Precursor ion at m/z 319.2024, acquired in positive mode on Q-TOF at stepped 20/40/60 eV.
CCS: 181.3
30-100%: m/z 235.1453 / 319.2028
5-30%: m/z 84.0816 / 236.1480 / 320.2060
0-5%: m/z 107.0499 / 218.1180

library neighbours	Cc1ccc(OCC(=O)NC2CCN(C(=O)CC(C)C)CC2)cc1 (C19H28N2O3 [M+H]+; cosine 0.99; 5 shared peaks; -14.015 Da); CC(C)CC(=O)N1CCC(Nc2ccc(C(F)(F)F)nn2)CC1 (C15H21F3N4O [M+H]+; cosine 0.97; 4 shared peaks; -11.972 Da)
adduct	[M+H]+
formula	C18H26N2O3
smiles	CC(C)CC(=O)N1CCC(NC(=O)COc2ccccc2)CC1
name	N-[1-(3-methylbutanoyl)piperidin-4-yl]-2-phenoxyacetamide
